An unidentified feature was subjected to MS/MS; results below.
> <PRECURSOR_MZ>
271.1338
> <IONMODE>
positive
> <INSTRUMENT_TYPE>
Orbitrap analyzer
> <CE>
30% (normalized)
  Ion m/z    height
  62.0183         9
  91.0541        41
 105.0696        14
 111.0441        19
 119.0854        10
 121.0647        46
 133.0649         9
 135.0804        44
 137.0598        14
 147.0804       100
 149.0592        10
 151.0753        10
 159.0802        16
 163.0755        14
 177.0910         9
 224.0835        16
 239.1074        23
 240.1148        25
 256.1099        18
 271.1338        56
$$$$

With [M+H]+ as the ion type, we get M = 271.1338 - 1.0073 = 270.1265.
11 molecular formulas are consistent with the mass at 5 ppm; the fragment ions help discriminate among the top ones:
C14H19FO4 -0.8 ppm, 95%
C10H18N6OS +0.9 ppm, 88%
C7H19FN6O2S -3.3 ppm, 73%
C17H18O3 +3.4 ppm, 98%
C7H16F2N6O3 +4.9 ppm, 85%
Preferred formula C17H18O3 -- +3.4 ppm, RDBE 9, strongest fragment support.
Main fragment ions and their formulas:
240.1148 C16H16O2+, loss of CH3O
147.0804 C10H11O+, loss of C7H8O2
135.0804 C9H11O+, loss of C8H8O2
121.0647 C8H9O+, loss of C9H10O2
91.0541 C7H7+, loss of C10H12O3; benzyl/tropylium
Fragment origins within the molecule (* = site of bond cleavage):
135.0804 *C=Cc1ccc(OC)cc1
121.0647 *C=Cc1ccc(O*)cc1
Assign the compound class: Phenylpropanoids and polyketides / Stilbenes
Literature-reported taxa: Virola elongata, Streptomyces avermitilis
Structure: COc1ccc(C=Cc2cc(OC)cc(OC)c2)cc1 (C17H18O3).
